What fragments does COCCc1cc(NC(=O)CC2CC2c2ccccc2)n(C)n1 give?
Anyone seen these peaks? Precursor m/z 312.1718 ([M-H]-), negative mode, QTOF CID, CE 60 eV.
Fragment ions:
ABUNDANT | 94.0400 [C4H4N3-], 139.0749, 152.0812 [C7H10N3O-]
LESS ABUNDANT | 120.0549 [C6H6N3-]
LOW ABUNDANCE | 129.0702 [C10H9-], 133.0647
CCS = 208.0
